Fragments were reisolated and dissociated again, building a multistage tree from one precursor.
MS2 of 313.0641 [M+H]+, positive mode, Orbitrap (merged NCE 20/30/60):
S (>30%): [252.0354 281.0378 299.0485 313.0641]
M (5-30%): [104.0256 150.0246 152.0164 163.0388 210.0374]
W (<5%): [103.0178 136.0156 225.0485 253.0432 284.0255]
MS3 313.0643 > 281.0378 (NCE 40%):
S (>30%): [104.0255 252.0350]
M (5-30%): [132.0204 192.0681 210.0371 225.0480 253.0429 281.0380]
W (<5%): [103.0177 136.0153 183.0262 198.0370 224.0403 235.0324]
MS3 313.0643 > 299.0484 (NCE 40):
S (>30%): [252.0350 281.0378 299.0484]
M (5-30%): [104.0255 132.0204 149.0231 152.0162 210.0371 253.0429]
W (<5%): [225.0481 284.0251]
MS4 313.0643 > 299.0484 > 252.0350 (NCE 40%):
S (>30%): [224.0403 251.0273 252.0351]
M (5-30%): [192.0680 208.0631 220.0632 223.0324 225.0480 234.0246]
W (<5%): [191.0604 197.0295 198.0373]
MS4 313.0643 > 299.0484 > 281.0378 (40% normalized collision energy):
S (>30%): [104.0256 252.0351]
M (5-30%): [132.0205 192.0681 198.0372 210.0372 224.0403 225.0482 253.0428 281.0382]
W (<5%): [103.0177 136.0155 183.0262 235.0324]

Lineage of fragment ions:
C16H13N2O3S+ -(CH4O)-> C15H9N2O2S+
C16H13N2O3S+ -(CH2)-> C15H11N2O3S+ -(CH3O2)-> C14H8N2OS+
C16H13N2O3S+ -(CH2)-> C15H11N2O3S+ -(H2O)-> C15H9N2O2S+
{"formula": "C16H12N2O3S", "smiles": "COC(=O)c1ccc(C(=O)Nc2ccc3scnc3c2)cc1"}
